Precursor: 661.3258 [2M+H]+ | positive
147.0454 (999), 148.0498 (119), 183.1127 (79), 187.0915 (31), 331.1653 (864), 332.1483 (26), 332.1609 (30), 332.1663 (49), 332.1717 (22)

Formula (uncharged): C18H22N2O4. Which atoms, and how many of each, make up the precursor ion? C36H45N4O8+. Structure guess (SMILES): O=C(c1ccc2c(c1)CCO2)N1CCN(C(=O)C2CCCO2)CC1. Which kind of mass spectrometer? Bruker timsTOF Pro 2. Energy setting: 20/40/60 eV combined.
